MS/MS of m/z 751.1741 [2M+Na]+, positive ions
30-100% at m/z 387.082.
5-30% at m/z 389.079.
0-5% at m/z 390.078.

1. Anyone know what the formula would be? C17H20N2O3S2
2. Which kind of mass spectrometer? Bruker timsTOF Pro 2
3. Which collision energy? 40 eV
4. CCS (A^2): 275.9
